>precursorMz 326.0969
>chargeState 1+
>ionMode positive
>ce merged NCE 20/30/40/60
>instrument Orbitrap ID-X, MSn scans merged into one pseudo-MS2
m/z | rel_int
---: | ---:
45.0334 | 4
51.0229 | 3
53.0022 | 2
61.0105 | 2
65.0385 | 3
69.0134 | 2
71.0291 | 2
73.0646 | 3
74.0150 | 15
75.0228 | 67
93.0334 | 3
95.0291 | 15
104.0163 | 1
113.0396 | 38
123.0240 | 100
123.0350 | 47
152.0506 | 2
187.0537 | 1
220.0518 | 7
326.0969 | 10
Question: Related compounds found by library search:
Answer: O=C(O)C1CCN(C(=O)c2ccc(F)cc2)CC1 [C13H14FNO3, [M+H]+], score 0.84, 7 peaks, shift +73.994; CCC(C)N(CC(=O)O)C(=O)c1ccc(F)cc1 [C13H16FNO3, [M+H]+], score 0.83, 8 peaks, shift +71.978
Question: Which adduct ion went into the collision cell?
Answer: [M+H]+
Question: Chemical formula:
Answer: C14H16FN3O3S
Question: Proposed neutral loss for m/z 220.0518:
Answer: C4H10OS
Question: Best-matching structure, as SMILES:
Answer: CCOCCSc1nnc(CNC(=O)c2ccc(F)cc2)o1
